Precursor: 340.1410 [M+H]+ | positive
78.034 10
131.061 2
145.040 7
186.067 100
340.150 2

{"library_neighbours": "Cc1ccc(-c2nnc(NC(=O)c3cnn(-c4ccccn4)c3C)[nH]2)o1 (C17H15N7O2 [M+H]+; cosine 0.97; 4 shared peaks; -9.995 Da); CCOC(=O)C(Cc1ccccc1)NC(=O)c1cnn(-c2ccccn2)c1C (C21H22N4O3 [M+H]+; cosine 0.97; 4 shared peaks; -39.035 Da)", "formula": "C17H17N5O3", "precursor_ion": "C17H18N5O3+", "fragments": "186.067 C10H8N3O+; 78.034 C5H4N+", "smiles": "COC(=O)c1[nH]c(C)cc1NC(=O)c1cnn(-c2ccccn2)c1C", "instrument": "Bruker timsTOF Pro 2", "collision_energy": "20/40/60 eV combined", "ccs": "181.2"}
